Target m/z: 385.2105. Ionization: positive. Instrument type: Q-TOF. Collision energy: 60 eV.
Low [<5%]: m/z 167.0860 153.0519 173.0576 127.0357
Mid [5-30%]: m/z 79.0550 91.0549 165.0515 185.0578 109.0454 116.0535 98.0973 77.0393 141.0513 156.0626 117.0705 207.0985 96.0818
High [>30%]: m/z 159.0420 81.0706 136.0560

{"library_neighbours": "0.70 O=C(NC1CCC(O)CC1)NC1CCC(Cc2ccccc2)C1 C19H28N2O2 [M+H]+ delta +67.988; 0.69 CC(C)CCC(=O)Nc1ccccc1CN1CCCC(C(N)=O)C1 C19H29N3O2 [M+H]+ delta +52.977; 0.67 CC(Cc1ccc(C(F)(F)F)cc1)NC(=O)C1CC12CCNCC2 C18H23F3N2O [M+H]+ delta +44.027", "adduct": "[M+H]+", "neutral_mass": "384.2025", "formula": "C20H27F3N2O2", "fragments": "165.0515 C10H7F2+, 159.0420 C8H6F3+, 81.0706 C6H9+", "smiles": "O=C(NCC1(c2cccc(C(F)(F)F)c2)CCCC1)NC1CCC(O)CC1"}
